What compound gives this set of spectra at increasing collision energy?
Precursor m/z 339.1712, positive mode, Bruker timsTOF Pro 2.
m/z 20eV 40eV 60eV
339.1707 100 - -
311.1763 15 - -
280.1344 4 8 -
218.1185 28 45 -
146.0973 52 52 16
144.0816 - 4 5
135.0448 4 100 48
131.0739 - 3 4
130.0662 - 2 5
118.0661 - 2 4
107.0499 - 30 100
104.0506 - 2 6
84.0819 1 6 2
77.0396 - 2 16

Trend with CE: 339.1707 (C20H23N2O3+) dominant early, 107.0499 (C7H7O+) dominant late.
{"adduct": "[M+H]+", "fragments": "311.1763 C19H23N2O2+, 218.1185 C13H16NO2+, 146.0973 C10H12N+, 135.0448 C8H7O2+, 107.0499 C7H7O+, 77.0396 C6H5+", "formula": "C20H22N2O3", "smiles": "CN(Cc1ccc(C(=O)O)cc1)C1CCCN(c2ccccc2)C1=O"}
